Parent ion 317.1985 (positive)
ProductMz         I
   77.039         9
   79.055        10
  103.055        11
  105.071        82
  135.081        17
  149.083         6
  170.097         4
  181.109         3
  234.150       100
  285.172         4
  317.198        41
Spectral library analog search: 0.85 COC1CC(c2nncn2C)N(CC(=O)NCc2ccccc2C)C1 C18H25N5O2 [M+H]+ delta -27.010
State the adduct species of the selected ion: [M+H]+
Neutral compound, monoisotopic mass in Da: 316.1899
Assigned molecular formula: C17H24N4O2
Which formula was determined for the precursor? C17H25N4O2+
Identify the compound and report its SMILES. COCc1cccc(CN2CC(OC)CC2c2nc(C)n[nH]2)c1
MS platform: Bruker timsTOF Pro 2
Collision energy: 20/40/60 eV combined
Collision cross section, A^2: 176.2
